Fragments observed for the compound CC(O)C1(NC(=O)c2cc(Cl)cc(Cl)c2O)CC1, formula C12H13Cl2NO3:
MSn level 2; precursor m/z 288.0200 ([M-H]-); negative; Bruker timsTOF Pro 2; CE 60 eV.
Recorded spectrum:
194.0000 | 3 / 185.9504 | 8 / 179.9855 | 5 / 178.9899 | 3 / 160.9622 | 4 / 160.9558 | 8 / 159.9472 | 5 / 150.9837 | 6 / 131.9532 | 21 / 124.9805 | 69 / 89.0037 | 100
Collision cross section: 162.2
